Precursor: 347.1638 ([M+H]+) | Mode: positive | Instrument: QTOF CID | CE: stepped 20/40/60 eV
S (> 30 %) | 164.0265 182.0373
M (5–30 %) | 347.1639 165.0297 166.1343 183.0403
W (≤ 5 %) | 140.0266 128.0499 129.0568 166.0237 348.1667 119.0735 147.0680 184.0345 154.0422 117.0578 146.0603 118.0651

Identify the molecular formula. C18H23ClN4O. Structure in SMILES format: N1(C(=O)c2cc(Cl)ccc2NCC)CCC(c2ccnn2C)CC1.
